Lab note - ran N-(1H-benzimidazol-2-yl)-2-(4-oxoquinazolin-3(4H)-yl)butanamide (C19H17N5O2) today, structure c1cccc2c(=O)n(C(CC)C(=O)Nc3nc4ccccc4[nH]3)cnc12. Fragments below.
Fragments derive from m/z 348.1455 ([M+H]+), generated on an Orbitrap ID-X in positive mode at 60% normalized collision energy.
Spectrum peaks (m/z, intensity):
dominant, over 30%: 187.0865 [C11H11N2O+] | intermediate, 5 to 30%: 129.0444 [C8H5N2+], 134.0710 [C7H8N3+], 147.0551 [C8H7N2O+] | minor, up to 5%: 41.0384 [C3H5+], 104.0491, 144.0806, 159.0551 [C9H7N2O+]
